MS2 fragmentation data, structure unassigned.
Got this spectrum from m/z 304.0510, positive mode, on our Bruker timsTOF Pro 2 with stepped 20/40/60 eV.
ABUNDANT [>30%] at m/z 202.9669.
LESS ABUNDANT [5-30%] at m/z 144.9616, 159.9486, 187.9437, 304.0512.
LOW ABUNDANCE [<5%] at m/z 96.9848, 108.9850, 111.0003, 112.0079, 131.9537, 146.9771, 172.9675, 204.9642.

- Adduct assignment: [M+H]+
- State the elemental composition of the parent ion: C13H16Cl2NO3+
- Major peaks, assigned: 202.9669 C8H5Cl2O2+, 187.9437 C7H2Cl2O2+, 159.9486 C6H2Cl2O+, 144.9616 C6H3Cl2+, 131.9537 C5H2Cl2+, 111.0003 C6H4Cl+, 108.9850 C6H2Cl+
- Seeing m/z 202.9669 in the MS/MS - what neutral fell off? C5H11NO
- Based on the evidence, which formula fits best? C13H15Cl2NO3
- Hydrogen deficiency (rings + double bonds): 6
- What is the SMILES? COc1cc(Cl)c(Cl)cc1C(=O)N1CCCOCC1
